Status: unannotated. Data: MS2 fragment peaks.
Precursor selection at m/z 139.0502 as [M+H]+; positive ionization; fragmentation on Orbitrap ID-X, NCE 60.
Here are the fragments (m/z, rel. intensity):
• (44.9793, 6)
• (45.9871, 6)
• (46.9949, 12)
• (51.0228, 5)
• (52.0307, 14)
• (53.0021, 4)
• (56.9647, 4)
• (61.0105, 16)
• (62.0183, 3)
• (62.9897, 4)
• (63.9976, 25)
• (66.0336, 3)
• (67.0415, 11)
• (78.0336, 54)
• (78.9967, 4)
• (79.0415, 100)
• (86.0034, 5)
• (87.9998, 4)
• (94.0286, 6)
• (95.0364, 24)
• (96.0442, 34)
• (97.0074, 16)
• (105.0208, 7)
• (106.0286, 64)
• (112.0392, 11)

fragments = 106.0286 C6H4NO+, 79.0415 C5H5N+, 78.0336 C5H4N+
formula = C6H6N2O2
groups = amide; pyridine
name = Nicotinamide N-oxide
smiles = NC(=O)c1ccc[n+]([O-])c1
